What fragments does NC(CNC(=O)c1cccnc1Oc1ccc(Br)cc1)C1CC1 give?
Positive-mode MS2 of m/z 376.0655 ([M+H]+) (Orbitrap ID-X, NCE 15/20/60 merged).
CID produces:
```text
197.047 ... 100 (C12H7NO2+);
275.966 ... 65 (C12H7BrNO2+);
359.039 ... 44 (C17H16BrN2O2+);
169.052 ... 37 (C11H7NO+);
67.054 ... 10 (C5H7+);
376.065 ... 6 (C17H19BrN3O2+);
196.039 ... 2 (C12H6NO2+)
```
